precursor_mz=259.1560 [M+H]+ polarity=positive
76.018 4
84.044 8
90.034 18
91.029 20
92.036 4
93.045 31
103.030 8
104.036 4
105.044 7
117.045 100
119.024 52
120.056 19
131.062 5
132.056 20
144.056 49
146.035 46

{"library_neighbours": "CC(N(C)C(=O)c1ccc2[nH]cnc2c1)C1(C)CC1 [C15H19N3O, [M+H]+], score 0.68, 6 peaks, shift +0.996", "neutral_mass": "258.1481", "candidate_formulas": "C11H19FN4O2 (-1.9 ppm), C14H18N4O (+2.6 ppm), C12H23N2O2P (-3.8 ppm), C13H23ClN2O (-4.5 ppm), C9H18F4N4 (+7.6 ppm); 10 CHNOPSFCl formulas within 10 ppm", "formula": "C14H18N4O", "groups": "lactam; nitrile; pyridine", "smiles": "CC(C)(C)N1CC(Nc2ccc(C#N)nc2)CC1=O", "instrument": "Bruker timsTOF Pro 2", "collision_energy": "60 eV", "ccs": "171.4"}
